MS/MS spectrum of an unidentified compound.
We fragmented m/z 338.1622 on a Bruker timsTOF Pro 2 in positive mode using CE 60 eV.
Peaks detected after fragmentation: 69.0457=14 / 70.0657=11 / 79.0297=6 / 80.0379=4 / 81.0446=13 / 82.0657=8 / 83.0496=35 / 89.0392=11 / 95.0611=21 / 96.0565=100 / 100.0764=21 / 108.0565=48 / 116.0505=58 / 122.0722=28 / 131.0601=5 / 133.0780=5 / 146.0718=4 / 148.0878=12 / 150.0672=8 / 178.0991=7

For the [M+H]+ case the neutral comes to 338.1622 - 1.0073 = 337.1549 Da.
35 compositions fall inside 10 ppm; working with C18H19N5O2 (+3.1 ppm; RDBE 12).
Explaining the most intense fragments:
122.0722 C6H8N3+, loss of C12H12N2O2
116.0505 C8H6N+, loss of C10H14N4O2
108.0565 C5H6N3+, loss of C13H14N2O2
96.0565 C4H6N3+, loss of C14H14N2O2
83.0496 C5H7O+, loss of C13H13N5O
Assign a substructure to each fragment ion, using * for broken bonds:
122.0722 *CC(*)Nc1ccncn1
116.0505 *Cc1cccc(C#N)c1
108.0565 *C(*)Nc1ccncn1
96.0565 *Nc1ccncn1
The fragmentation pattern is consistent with N#Cc1cccc(CC(=O)NC2CCOCC2Nc2ccncn2)c1, formula C18H19N5O2.
